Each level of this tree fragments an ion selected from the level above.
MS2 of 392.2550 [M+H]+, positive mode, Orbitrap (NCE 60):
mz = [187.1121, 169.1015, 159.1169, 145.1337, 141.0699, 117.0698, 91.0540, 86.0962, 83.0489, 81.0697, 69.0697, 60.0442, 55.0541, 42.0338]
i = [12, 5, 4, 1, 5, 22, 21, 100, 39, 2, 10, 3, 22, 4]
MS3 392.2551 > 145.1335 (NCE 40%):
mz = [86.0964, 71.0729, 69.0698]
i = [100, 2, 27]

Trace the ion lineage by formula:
C21H34N3O4+ -(C14H17NO3)-> C7H17N2O+
{"formula": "C21H33N3O4", "class": "Organic acids and derivatives > Peptidomimetics > Hybrid peptides", "smiles": "CNC(=O)C(NC(=O)C(CCCc1ccccc1)C(C)N(O)C=O)C(C)(C)C"}
